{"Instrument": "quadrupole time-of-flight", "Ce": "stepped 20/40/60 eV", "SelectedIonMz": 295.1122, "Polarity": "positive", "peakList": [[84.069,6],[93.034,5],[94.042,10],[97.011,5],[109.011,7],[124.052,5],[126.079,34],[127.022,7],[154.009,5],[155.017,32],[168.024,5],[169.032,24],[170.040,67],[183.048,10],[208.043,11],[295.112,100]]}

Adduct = [M+H]+
Formula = C14H18N2O3S
Groups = methoxy, thioether, benzene ring
Smiles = C(Sc1ccc(OC)c(OC)c1)c1nnc(C(C)C)o1
